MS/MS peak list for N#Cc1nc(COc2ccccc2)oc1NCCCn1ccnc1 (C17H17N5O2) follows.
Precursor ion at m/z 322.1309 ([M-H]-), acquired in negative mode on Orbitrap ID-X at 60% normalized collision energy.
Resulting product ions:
| m/z | rel. int. |
|---|---|
| 67.030 | 56 |
| 79.017 | 9 |
| 93.034 | 100 |
| 117.034 | 6 |
| 133.028 | 12 |
